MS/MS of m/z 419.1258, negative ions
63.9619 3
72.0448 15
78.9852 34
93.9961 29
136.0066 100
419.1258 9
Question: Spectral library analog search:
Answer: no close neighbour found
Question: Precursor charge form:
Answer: [M-H]-
Question: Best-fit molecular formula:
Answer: C18H23F3N2O4S
Question: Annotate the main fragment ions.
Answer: 93.9961 CH4NO2S-, 78.9852 CH3O2S-, 72.0448 C3H6NO-, 63.9619 O2S-
Question: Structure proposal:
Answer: C(F)(F)(F)c1ccc(CCC(=O)N2CCC(S(=O)(=O)CC(=O)NC)CC2)cc1
Question: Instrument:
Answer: Orbitrap ID-X
Question: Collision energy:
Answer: 30% (normalized)
